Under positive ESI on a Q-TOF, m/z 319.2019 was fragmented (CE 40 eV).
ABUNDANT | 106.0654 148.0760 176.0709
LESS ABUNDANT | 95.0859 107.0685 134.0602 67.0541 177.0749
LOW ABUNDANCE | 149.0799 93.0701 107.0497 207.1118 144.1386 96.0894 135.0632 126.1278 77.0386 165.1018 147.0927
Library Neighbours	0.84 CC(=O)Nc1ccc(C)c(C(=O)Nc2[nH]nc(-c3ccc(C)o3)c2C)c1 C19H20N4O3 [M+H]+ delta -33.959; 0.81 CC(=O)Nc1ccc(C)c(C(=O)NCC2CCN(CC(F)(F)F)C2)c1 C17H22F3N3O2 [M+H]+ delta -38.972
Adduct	[M+H]+
Neutral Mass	318.1943
Formula	C18H26N2O3
Precursor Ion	C18H27N2O3+
Fragments	176.0709 C10H10NO2+, 148.0760 C9H10NO+, 134.0602 C8H8NO+, 106.0654 C7H8N+, 95.0859 C7H11+, 93.0701 C7H9+, 67.0541 C5H7+
Smiles	CC(=O)Nc1ccc(CC(=O)N(C)C2CCC(CO)CC2)cc1
